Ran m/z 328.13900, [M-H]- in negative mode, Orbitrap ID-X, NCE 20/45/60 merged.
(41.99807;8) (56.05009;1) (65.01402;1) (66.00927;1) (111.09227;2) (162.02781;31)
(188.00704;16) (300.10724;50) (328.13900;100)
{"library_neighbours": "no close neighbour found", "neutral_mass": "329.1463", "candidate_formulas": "C14H18F3N5O (-0.2 ppm), C9H24N5O6P (-0.4 ppm), C17H17F2N5 (+3.3 ppm), C19H23NO2S (+4.0 ppm); 20 CHNOPSFCl formulas within 5 ppm", "formula": "C14H18F3N5O", "diagnostic_ions": "41.99807 = cyanate", "smiles": "C1CN(C(=O)Nc2cc(C(F)(F)F)ncn2)CCN1C1CCC1"}
